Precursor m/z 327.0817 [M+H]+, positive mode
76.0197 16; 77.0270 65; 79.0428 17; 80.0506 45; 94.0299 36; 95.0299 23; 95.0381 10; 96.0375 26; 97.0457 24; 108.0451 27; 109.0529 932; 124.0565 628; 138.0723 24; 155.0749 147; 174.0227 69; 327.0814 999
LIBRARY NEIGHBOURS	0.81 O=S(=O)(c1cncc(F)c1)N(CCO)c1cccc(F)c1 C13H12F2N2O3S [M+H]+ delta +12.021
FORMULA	C14H15FN2O4S
RDBE	8
GROUPS	alcohol, methoxy, aniline nitrogen, sulfonamide, benzene ring, pyridine, aryl fluoride
SMILES	COc1ccc(S(=O)(=O)N(CCO)c2cccc(F)c2)cn1
NAME	N-(3-fluorophenyl)-N-(2-hydroxyethyl)-6-methoxypyridine-3-sulfonamide
INSTRUMENT	Bruker timsTOF Pro 2
COLLISION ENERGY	stepped 20/40/60 eV
CCS	170.1
